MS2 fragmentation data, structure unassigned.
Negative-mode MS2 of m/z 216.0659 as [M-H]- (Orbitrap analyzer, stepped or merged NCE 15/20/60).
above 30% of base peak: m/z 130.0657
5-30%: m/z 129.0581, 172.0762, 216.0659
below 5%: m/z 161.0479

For [M-H]- the neutral molecule weighs 216.0659 + 1.0073 = 217.0732.
For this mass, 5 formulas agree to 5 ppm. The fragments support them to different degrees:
C6H12N5O2P +1.5 ppm, 92%
C10H13F2NS -2.3 ppm, 91%
C12H11NO3 -3.3 ppm, 100%
The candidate C12H11NO3 wins on explained fragment intensity; error -3.3 ppm, RDBE 8.
Main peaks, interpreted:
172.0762 C11H10NO-, loss of carbon dioxide (CO2)
130.0657 C9H8N-, loss of C3H2O3
129.0581 C9H7N-, loss of C3H3O3
Candidate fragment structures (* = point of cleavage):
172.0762 *c1c(-c2ccccc2C)noc1C
The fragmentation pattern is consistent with Cc1ccccc1-c1noc(C)c1C(=O)O, formula C12H11NO3.
